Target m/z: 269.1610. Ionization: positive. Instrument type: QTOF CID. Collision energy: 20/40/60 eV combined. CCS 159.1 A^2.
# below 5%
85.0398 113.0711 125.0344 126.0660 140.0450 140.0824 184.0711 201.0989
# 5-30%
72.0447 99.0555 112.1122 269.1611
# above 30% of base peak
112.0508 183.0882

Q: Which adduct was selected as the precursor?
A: [M+H]+
Q: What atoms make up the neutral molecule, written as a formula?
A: C12H20N4O3
Q: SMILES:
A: O=C(Cn1ncn(C)c1=O)N1CCOCC1(C)CC
